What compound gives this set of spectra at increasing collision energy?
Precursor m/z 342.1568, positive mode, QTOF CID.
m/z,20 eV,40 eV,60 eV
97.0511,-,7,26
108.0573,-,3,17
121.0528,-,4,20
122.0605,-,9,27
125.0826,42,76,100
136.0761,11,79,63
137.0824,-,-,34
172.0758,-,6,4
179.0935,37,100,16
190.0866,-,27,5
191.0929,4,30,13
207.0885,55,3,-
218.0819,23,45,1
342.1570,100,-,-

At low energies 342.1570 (C17H20N5O3+) dominates the spectrum; 125.0826 (C5H9N4+) does so at high energies.
1. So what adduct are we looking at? [M+H]+
2. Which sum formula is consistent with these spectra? C17H19N5O3
3. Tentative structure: COc1ccc(N2CC(C(=O)N3CCCn4ncnc43)CC2=O)cc1
4. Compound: 1-(4-methoxyphenyl)-4-{4H,5H,6H,7H-[1,2,4]triazolo[1,5-a]pyrimidine-4-carbonyl}pyrrolidin-2-one
